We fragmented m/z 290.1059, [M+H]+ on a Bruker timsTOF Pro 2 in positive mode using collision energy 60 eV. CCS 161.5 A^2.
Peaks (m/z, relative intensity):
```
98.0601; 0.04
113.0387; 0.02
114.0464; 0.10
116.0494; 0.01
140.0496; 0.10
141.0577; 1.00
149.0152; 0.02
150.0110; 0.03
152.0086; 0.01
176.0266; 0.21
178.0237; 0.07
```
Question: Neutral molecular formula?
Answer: C15H16ClN3O
Question: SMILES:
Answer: CN1CC(NCc2ccc(Cl)c3cccnc23)CC1=O
